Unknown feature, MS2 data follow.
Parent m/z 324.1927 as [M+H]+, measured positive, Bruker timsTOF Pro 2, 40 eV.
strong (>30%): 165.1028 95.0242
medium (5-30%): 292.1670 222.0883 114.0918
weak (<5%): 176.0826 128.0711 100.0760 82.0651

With [M+H]+ as the ion type, we get M = 324.1927 - 1.0073 = 323.1854.
24 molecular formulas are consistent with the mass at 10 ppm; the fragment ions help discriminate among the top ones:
C14H30NO5P -2.3 ppm, 100%
C16H25N3O4 +2.8 ppm, 100%
C14H22FN7O -4.8 ppm, 100%
Fragment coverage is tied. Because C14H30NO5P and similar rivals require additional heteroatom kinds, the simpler C16H25N3O4 is chosen (+2.8 ppm; RDBE 6).
Explaining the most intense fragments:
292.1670 C15H22N3O3+, loss of methanol (CH4O)
222.0883 C10H12N3O3+, loss of C6H14O
165.1028 C9H13N2O+, loss of C7H13NO3
128.0711 C6H10NO2+, loss of C10H16N2O2
114.0918 C6H12NO+, loss of C10H14N2O3
95.0242 C4H3N2O+, loss of C12H23NO3
82.0651 C5H8N+, loss of C11H18N2O4
Bond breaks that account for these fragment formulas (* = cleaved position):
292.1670 *CC1(C(=O)O)CCCN1C(=O)c1ccn(C(CC)CC)n1
222.0883 *CC1(C(=O)O)CCCN1C(=O)c1ccn(*)n1
165.1028 *C(=O)c1ccn(C(CC)CC)n1
128.0711 *CC1(C(=O)O)CCCN1*
The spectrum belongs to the C16H25N3O4 compound CCC(CC)n1ccc(C(=O)N2CCCC2(COC)C(=O)O)n1.
